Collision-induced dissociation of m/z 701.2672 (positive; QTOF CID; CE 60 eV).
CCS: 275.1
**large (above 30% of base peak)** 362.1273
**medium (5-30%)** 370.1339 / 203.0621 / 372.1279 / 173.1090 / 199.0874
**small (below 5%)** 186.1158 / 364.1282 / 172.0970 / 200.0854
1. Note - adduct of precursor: [2M+Na]+
2. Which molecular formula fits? C19H18FN3O2
3. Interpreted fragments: 362.1273 C19H18FN3NaO2+, 203.0621 C11H8FN2O+
4. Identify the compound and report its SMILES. CCOc1ccc(NC(=O)c2cc(C)n(-c3ccc(F)cc3)n2)cc1
